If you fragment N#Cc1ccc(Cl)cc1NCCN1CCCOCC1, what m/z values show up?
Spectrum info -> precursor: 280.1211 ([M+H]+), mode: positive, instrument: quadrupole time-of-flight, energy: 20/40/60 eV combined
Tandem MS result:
mass/charge	int %
84.0813	7
86.0968	11
100.0762	25
117.0576	7
128.1073	100
144.0682	8
179.0375	17
280.1213	59
